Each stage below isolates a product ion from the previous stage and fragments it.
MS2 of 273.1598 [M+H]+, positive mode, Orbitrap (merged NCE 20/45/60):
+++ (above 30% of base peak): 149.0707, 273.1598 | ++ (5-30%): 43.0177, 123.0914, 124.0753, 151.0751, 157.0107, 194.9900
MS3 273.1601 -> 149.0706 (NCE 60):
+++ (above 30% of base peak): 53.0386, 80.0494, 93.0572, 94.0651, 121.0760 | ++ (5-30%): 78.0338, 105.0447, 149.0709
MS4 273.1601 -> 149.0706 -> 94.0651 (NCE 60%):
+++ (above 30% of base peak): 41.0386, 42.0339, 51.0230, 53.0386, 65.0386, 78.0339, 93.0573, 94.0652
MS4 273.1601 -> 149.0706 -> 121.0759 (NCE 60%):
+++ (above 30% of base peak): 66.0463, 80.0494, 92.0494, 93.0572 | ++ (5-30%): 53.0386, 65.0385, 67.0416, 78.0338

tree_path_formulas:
C16H21N2O2+ -(C8H12O)-> C8H9N2O+ -(C2HNO)-> C6H8N+
C16H21N2O2+ -(C8H12O)-> C8H9N2O+ -(CO)-> C7H9N2+
{"formula": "C16H20N2O2", "smiles": "Cc1ccc(NC(=O)c2cc(C(C)C)oc2C)c(C)n1"}
